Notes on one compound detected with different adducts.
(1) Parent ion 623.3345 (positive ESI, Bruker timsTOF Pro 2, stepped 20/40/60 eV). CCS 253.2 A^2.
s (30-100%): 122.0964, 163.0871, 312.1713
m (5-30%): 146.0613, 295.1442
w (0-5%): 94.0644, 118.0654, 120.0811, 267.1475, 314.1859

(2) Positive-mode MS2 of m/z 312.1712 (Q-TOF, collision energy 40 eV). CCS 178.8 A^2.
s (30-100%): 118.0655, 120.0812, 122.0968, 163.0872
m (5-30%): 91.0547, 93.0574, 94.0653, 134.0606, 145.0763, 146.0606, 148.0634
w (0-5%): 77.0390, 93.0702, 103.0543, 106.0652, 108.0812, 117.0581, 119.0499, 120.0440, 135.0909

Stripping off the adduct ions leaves 311.1636 from 623.3345 as [2M+H]+; 311.1639 from 312.1712 as [M+H]+.
Proposed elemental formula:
C18H21N3O2
Assigned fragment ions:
from the [2M+H]+ precursor, 312.1713 C18H22N3O2+, 295.1442 C18H19N2O2+, 163.0871 C9H11N2O+, 146.0613 C9H8NO+, 122.0964 C8H12N+
Canonical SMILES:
CCN(C(=O)CNc1cccc(C(N)=O)c1C)c1ccccc1
